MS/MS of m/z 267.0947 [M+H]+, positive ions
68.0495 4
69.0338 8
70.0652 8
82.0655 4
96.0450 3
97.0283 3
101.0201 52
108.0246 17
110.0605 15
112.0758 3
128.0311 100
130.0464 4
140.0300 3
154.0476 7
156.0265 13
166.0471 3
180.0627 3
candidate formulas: C8H15F5N2S (-0.7 ppm), C13H12F2N2O2 (+2.8 ppm), C6H9F3N8O (+8.6 ppm), C8H15FN4O3S (+9.5 ppm); 25 CHNOPSFCl formulas within 10 ppm
formula: C13H12F2N2O2
fragments: 156.0265 C7H4F2NO+; 154.0476 C8H6F2N+; 130.0464 C6H6F2N+; 128.0311 C6H4F2N+; 110.0605 C6H8NO+; 108.0246 C6H3FN+; 82.0655 C5H8N+; 70.0652 C4H8N+
smiles: Cc1noc(C)c1CC(=O)Nc1cc(F)ccc1F
instrument: Bruker timsTOF Pro 2
collision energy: 40 eV
ccs: 161.9
